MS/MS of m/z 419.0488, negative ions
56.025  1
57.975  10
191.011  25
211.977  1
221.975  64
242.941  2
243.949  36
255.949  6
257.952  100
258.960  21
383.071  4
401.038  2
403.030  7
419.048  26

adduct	[M-H]-
formula	C19H18Cl2N4OS
precursor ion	C19H17Cl2N4OS-
fragments	403.030 C19H15Cl2N3OS-; 383.071 C19H16ClN4OS-; 191.011 C8H4ClN4-
rdbe	12
groups	ketone, thioether, benzene ring, aryl chloride
smiles	Cc1cc(C)c(C(=O)CSc2nnc(-c3ccc(Cl)cc3Cl)n2N)c(C)c1
instrument	Orbitrap ID-X
collision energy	20% (normalized)
